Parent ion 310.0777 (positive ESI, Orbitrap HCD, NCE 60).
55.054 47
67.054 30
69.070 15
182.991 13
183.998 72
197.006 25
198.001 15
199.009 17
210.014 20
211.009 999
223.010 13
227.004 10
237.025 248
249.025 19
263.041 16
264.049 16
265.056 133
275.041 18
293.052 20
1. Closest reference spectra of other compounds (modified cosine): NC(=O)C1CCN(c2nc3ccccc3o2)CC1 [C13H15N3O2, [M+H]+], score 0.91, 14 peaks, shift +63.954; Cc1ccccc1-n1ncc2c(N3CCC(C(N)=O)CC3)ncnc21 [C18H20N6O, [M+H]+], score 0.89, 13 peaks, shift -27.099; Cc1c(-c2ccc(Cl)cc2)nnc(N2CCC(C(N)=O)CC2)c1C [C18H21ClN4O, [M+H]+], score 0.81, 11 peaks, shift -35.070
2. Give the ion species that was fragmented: [M+H]+
3. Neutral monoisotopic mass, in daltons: 309.0703
4. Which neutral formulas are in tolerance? C14H16ClN3OS (+0.5 ppm), C10H19Cl2F2NO3 (-1.9 ppm), C12H18ClFNO3P (+2.4 ppm), C8H17F2NO7S (+3.4 ppm); 30 CHNOPSFCl formulas within 5 ppm
5. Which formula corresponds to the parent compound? C14H16ClN3OS
6. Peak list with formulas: 265.056 C13H14ClN2S+; 237.025 C11H10ClN2S+; 211.009 C9H8ClN2S+
7. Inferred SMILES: Cc1cc(Cl)cc2sc(N3CCC(C(N)=O)CC3)nc12
